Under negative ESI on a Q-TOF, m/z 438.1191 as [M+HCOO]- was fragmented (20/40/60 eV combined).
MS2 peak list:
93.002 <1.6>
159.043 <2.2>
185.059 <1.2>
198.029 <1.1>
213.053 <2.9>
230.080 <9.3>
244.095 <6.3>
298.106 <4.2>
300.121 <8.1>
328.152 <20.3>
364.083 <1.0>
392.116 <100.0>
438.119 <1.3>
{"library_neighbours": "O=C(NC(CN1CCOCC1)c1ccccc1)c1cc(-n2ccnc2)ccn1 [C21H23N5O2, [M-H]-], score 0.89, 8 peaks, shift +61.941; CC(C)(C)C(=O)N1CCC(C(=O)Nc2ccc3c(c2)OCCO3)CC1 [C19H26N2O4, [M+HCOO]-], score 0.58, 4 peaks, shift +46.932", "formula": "C17H22F3NO4S", "precursor_ion": "C18H23F3NO6S-", "fragments": "392.116 C17H21F3NO4S-, 328.152 C17H21F3NO2-, 230.080 C11H11F3NO-", "smiles": "CC(Cc1cccc(C(F)(F)F)c1)C(=O)NCC1(O)CCS(=O)(=O)CC1"}
